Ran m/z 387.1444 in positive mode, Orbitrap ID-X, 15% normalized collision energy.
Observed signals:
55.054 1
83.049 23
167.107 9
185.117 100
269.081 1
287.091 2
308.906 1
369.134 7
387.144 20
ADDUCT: [M+H]+
PRECURSOR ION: C21H23O7+
FRAGMENTS: 369.134 C21H21O6+; 185.117 C10H17O3+; 167.107 C10H15O2+; 83.049 C5H7O+
FORMULA: C21H22O7
NP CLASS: Shikimates and Phenylpropanoids > Coumarins > Furocoumarins
GROUPS: ester; alcohol; benzene ring; furan
SMILES: CC=C(C)C(=O)OC(COc1c2ccoc2cc2oc(=O)ccc12)C(C)(C)O
NAME: Ostruthol
MAIN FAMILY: Apiaceae
